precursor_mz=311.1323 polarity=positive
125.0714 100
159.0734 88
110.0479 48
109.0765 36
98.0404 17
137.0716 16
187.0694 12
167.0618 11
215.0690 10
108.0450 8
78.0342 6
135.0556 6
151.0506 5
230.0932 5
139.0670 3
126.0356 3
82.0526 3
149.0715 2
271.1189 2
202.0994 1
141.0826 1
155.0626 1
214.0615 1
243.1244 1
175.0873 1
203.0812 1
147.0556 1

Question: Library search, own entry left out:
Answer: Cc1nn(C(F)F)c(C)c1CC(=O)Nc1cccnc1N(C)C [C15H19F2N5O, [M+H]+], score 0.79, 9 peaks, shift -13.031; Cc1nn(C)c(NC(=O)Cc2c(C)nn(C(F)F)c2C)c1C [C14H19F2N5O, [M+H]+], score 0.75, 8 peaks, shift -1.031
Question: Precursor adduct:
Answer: [M+H]+
Question: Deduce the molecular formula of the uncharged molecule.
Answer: C14H16F2N4O2
Question: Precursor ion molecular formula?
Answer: C14H17F2N4O2+
Question: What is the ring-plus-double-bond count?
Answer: 8
Question: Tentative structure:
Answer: COc1cccnc1NC(=O)Cc1c(C)nn(C(F)F)c1C
Question: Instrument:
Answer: Bruker timsTOF Pro 2
Question: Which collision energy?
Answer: 40 eV
Question: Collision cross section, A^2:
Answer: 165.2
